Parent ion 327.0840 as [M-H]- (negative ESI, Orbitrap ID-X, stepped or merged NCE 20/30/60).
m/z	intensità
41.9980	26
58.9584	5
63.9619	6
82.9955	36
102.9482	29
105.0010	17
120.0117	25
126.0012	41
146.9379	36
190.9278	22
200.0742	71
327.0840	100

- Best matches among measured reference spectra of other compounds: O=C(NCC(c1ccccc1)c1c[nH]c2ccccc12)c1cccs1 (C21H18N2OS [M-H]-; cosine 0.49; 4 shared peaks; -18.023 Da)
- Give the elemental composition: C14H20N2O3S2
- Assigned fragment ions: 200.0742 C9H14NO2S-, 126.0012 C5H4NOS-, 120.0117 C3H6NO2S-, 82.9955 C4H3S-, 41.9980 CNO-
- Which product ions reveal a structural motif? 41.9980 = cyanate
- Calc. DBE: 6
- Give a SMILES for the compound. c1(C(=O)NCC2CCN(S(=O)(=O)C3CC3)CC2)ccsc1
